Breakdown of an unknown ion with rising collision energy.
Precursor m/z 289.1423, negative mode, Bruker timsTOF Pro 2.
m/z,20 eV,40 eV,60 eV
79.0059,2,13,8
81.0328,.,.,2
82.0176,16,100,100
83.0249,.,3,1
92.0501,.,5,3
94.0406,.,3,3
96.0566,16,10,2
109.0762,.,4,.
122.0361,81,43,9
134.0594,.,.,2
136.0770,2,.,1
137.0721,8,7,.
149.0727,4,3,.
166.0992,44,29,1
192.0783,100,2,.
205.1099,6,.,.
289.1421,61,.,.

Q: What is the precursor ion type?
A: [M-H]-
Q: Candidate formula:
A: C13H18N6O2
Q: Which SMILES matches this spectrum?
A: Cn1nncc1CC(=O)NC1CCCC1Oc1cn[nH]c1
